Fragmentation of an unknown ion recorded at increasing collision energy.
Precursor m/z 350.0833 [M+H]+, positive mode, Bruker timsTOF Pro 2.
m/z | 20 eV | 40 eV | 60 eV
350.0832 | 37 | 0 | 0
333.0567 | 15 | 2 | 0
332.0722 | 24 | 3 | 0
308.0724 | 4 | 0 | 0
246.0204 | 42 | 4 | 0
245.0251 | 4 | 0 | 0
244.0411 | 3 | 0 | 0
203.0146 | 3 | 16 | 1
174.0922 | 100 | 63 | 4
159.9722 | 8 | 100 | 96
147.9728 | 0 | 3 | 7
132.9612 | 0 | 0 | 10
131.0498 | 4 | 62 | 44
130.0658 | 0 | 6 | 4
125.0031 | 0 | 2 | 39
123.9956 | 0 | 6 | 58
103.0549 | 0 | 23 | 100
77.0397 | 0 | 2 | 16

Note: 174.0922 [C11H12NO+] is the top peak at low CE, replaced by 103.0549 [C8H7+] once the energy is high.
Molecular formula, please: C17H17Cl2N3O
Q: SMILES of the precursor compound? O=C1CC(c2ccccc2)N(Cc2ncc(Cl)cc2Cl)CCN1
